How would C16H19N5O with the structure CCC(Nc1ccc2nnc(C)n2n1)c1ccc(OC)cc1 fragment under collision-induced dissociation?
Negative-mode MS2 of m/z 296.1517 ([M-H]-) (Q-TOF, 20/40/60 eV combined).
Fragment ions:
+++ (above 30% of base peak): 133.052 [C6H5N4-]; 252.089 [C13H10N5O-]; 296.152 [C16H18N5O-]
++ (5-30%): 118.030; 267.112 [C14H13N5O-]
+ (below 5%): 106.041
CCS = 176.3
